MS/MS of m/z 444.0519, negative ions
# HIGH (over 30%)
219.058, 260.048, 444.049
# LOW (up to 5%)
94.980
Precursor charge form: [M-H]-
Neutral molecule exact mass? 445.0587
Elemental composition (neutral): C17H15ClF3N5O2S
Formula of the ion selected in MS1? C17H14ClF3N5O2S-
Class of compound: Thienopyrimidines
Any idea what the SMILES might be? Cc1nc2sc3c(c2c(=O)n1NC(=O)c1nn(C)c(C(F)(F)F)c1Cl)CCCC3
MS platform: Orbitrap ID-X
Energy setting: 20% (normalized)
